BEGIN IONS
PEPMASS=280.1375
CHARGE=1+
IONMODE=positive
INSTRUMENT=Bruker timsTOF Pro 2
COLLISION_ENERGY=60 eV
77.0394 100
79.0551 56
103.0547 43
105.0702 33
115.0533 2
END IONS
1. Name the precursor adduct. [M+H-H2O]+
2. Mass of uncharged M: 297.1399
3. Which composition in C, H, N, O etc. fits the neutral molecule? C15H23NO3S
4. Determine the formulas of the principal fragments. 103.0547 C8H7+, 79.0551 C6H7+, 77.0394 C6H5+
5. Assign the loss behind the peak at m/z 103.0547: C7H15NO2S
6. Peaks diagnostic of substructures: 77.0394 = phenyl
7. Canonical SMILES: Cc1ccc(S(=O)(=O)NC2CCCCCC2O)c(C)c1
